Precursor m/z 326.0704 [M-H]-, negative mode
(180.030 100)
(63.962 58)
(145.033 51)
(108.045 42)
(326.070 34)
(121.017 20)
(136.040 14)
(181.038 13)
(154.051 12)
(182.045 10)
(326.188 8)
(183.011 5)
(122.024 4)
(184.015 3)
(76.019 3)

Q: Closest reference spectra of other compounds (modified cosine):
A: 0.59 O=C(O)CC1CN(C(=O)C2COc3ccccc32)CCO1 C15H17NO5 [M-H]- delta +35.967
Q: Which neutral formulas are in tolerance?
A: C14H17NO6S (+0.1 ppm), C12H19F2NO3S2 (+0.7 ppm), C9H18ClN5O4S (+2.7 ppm); 34 CHNOPSFCl formulas within 5 ppm
Q: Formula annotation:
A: C14H17NO6S
Q: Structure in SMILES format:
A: C(=O)(O)c1cc(NS(=O)(=O)C2=CCCCC2)c(O)c(OC)c1
Q: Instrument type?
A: Orbitrap ID-X
Q: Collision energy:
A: stepped or merged NCE 20/30/60
